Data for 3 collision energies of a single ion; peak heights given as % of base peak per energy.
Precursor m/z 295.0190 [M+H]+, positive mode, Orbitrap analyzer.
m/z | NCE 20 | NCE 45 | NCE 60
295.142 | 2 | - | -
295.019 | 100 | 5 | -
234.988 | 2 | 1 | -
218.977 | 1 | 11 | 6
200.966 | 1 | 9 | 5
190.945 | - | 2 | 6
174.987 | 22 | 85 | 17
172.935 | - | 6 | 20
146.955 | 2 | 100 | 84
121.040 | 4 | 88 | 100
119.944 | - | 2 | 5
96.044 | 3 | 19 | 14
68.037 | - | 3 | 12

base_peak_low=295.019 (C11H12BrN4O+); base_peak_high=121.040 (C6H5N2O+)
Interpreted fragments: 174.987 C5H8BrN2+, 172.935 C4H2BrN2O+, 146.955 C3H4BrN2+, 121.040 C6H5N2O+
What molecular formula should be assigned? C11H11BrN4O
Which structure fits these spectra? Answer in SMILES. CCn1cc(Br)c(C(=O)Nc2cccnc2)n1
